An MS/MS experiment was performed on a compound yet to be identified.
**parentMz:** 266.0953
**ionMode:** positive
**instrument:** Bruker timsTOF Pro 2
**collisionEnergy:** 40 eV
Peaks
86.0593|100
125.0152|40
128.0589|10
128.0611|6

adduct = [M+H-NH3]+
formula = C14H19ClN2O2
smiles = NC(=O)CCCNC(=O)CCCc1ccc(Cl)cc1
